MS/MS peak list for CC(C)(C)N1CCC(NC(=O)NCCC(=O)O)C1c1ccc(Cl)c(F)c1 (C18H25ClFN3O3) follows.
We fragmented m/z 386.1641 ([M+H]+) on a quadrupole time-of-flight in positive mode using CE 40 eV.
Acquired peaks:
Product m/z:
90.056,146.053,163.080,169.022,172.033,181.022,186.048,198.048,215.075,241.054
INTENSITY:
0.03,0.03,0.05,0.04,0.04,0.07,1.00,0.98,0.55,0.18
label:
C3H8NO2+,C10H7F+,C10H10FN+,C9H7ClF+,C8H8ClFN+,C10H7ClF+,C9H10ClFN+,C10H10ClFN+,C10H13ClFN2+,C11H11ClFN2O+
CCS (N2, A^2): 191.0
